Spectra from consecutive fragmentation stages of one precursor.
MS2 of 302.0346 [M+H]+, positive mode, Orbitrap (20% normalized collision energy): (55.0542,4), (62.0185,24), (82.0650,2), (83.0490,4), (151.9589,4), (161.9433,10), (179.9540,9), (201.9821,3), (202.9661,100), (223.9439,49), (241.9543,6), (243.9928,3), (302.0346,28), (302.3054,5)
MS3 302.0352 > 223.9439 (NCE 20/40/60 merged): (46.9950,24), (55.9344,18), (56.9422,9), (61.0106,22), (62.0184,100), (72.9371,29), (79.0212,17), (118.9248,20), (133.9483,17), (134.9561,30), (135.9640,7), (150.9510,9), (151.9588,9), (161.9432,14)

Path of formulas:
C13H14Cl2NO3+ -(C3H12NO)-> C10H2Cl2O2+
{"formula": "C13H13Cl2NO3", "smiles": "COc1cc(Cl)c(Cl)cc1C(=O)N1C2COCC1C2"}
